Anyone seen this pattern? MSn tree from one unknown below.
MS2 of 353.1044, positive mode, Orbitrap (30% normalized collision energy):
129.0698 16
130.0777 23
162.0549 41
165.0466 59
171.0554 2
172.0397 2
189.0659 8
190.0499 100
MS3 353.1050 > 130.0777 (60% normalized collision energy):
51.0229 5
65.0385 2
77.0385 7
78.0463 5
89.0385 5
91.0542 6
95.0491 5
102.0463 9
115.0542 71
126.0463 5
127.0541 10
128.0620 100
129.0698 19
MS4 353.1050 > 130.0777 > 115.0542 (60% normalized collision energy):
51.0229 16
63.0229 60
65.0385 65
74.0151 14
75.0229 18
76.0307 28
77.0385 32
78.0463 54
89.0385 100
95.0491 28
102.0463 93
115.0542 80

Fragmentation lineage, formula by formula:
C20H18ClN2O2+ -(C10H8ClN2O2)-> C10H10+ -(CH3)-> C9H7+
Question: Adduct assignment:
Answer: [M+H]+
Question: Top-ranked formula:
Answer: C20H17ClN2O2
Question: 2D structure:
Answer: O=C(NC1CC(c2cccc(Cl)c2)C1)c1cc2ccccc2c(=O)[nH]1
